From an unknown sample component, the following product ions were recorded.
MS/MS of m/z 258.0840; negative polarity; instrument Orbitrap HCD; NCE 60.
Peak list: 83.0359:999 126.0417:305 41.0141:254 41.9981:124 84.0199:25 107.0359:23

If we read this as [M-H]-, the neutral should be 258.0840 + 1.0073 = 259.0913 Da.
11 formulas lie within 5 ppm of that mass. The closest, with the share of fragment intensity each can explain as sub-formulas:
C6H15F2N5O2S -0.7 ppm, 81%
C8H13N5O5 -1.5 ppm, 100%
C7H19FN3O2PS -2.6 ppm, 23%
C9H14FN5OS +3.7 ppm, 100%
C9H17N5S2 -4.9 ppm, 91%
Tie-break: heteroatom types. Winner C8H13N5O5 (-1.5 ppm, RDBE 5); runner-up C9H14FN5OS needs more element kinds.
Consistent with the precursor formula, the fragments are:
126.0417 C3H4N5O-, loss of an anhydropentose (C5H8O4)
83.0359 C2H3N4-, loss of C6H9NO5
41.9981 CNO-, loss of C7H12N4O4; cyanate
Matched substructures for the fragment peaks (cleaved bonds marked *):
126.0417 *n1c(N)nc(N)nc1=O
Top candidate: 6-Amino-5-azacytidine, C8H13N5O5, SMILES Nc1nc(N)n(C2OC(CO)C(O)C2O)c(=O)n1
